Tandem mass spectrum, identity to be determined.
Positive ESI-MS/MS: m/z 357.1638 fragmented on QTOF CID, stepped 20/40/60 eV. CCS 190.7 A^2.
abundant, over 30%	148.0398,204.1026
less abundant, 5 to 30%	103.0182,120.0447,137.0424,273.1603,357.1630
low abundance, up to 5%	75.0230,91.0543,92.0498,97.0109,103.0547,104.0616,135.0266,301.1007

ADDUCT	[M+H]+
FORMULA	C20H24N2O2S
GROUPS	amide; benzene ring; pyrrolidine; thiophene
SMILES	CC(C)(C)NC(=O)c1ccc(C(=O)N2CCCC2c2cccs2)cc1
